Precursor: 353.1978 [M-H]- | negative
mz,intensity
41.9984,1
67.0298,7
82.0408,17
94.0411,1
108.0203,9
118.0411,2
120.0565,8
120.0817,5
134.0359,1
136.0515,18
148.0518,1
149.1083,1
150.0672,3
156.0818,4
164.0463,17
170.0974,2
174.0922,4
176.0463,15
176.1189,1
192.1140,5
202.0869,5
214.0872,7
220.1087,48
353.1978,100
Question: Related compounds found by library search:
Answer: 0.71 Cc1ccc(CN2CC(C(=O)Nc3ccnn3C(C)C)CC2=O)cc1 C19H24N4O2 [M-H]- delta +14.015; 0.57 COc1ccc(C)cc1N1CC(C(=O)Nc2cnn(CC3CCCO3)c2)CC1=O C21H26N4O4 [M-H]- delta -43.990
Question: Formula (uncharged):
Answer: C20H26N4O2
Question: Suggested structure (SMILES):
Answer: Cc1cccc(N2CC(C(=O)Nc3ccnn3C(C)(C)C)CC2=O)c1C
Question: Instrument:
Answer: Orbitrap ID-X
Question: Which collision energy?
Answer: stepped or merged NCE 20/45/60
